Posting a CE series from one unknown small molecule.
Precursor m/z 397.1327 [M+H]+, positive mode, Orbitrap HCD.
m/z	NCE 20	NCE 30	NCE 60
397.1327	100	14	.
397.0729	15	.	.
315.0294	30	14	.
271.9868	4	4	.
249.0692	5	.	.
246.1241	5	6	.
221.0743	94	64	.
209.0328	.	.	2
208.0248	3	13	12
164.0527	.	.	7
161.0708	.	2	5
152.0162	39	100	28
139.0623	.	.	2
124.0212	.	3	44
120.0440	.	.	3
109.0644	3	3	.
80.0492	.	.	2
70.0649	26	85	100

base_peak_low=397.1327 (C20H21N4O3S+); base_peak_high=70.0649 (C4H8N+)
- Major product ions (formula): 221.0743 C11H13N2OS+, 152.0162 C7H6NOS+, 124.0212 C6H6NS+, 70.0649 C4H8N+
- Based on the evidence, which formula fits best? C20H20N4O3S
- Suggested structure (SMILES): COc1ccccc1-c1noc(C2CCCN2C(=O)CSc2ccncc2)n1
- Exam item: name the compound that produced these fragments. 1-{2-[3-(2-METHOXYPHENYL)-1,2,4-OXADIAZOL-5-YL]PYRROLIDIN-1-YL}-2-(PYRIDIN-4-YLSULFANYL)ETHAN-1-ONE
